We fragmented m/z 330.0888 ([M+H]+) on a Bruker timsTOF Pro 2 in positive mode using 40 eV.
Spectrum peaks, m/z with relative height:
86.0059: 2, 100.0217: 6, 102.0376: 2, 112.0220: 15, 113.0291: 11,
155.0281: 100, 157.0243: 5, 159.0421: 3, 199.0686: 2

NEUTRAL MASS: 329.0810
FORMULA: C14H14F3N3OS
RDBE: 8
GROUPS: urea; benzene ring; thiazole; trifluoromethyl
SMILES: c1(C)ncsc1CNC(=O)NCc1cccc(C(F)(F)F)c1
NAME: 3-[(4-methyl-1,3-thiazol-5-yl)methyl]-1-{[3-(trifluoromethyl)phenyl]methyl}urea
